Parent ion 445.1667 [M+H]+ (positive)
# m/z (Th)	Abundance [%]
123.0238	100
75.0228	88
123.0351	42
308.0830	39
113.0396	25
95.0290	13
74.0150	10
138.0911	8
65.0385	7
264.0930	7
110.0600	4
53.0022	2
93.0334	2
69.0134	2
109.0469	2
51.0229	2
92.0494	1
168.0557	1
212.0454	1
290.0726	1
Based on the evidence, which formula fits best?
C25H21FN4O3
Groups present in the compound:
amide; benzene ring; pyrazole; aryl fluoride
Which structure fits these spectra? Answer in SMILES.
c1nn(-c2ccccc2)c(NC(=O)c2ccccc2F)c1C(=O)Nc1ccc(OCC)cc1
Instrument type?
Orbitrap ID-X, MSn scans merged into one pseudo-MS2
CE:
NCE 15/20/40/60 merged
